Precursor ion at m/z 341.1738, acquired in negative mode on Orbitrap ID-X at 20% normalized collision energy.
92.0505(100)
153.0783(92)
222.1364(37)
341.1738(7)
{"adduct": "[M-H]-", "neutral_mass": "342.1804", "formula": "C17H22N6O2", "fragments": "222.1364 C10H16N5O-, 92.0505 C6H6N-", "smiles": "CN(C)c1nc(N2CCOCC2)ncc1NC(=O)Nc1ccccc1"}
